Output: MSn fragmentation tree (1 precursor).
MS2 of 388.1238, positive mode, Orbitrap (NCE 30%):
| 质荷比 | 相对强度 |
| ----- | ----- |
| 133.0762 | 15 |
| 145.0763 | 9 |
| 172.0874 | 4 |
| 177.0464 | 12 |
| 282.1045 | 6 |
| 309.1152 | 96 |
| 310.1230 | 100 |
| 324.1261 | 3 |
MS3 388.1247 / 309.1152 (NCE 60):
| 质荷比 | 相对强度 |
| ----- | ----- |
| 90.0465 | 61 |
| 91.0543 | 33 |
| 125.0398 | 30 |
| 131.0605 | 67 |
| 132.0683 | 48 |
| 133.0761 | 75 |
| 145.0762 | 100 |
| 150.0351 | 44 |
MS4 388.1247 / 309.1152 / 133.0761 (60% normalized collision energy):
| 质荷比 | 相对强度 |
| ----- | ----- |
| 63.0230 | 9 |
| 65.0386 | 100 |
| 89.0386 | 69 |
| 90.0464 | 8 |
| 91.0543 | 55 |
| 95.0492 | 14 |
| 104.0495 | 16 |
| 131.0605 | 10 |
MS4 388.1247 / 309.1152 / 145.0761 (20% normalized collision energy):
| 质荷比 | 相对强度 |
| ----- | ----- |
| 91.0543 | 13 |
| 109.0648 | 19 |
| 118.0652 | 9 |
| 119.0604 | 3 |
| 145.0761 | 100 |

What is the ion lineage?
C18H19FN5O2S+, minus CH5NOS gives C17H14FN4O+
{"adduct": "[M+H]+", "formula": "C18H18FN5O2S", "smiles": "COc1cc(F)ccc1-c1ncnc(Nc2cccc(CS(C)(=N)=O)c2)n1", "name": "Atuveciclib"}
